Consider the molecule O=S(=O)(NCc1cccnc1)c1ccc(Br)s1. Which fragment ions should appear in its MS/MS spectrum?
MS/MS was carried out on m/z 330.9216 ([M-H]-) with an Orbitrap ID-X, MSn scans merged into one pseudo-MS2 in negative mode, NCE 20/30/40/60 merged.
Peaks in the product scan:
64.9698 11 HO2S-
78.9183 15 Br-
79.9726 3 C4S-
80.9802 100 C4HS-
94.9834 4
160.9060 2 C4H2BrS-
250.9944 27 C10H7N2O2S2-
330.9204 32 C10H8BrN2O2S2-
